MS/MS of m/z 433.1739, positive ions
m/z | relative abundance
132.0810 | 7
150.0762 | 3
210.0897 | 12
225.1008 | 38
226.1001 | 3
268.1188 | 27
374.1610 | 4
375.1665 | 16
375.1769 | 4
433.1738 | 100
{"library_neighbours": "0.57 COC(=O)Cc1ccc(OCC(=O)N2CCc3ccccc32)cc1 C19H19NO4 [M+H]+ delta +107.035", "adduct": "[M+Na]+", "candidate_formulas": "C23H26N2O5 (+1.2 ppm), C19H30F3O4P (+3.2 ppm), C10H28F2N8O5S (-6.0 ppm), C18H24F2N6O3 (-7.6 ppm), C19H22N8O3 (+7.8 ppm); 124 CHNOPSFCl formulas within 10 ppm", "formula": "C23H26N2O5", "smiles": "CC(=O)N1CCc2ccccc2C1CC(=O)NCCc1ccc(OCC(=O)O)cc1", "instrument": "Bruker timsTOF Pro 2", "collision_energy": "40 eV", "ccs": "196.9"}
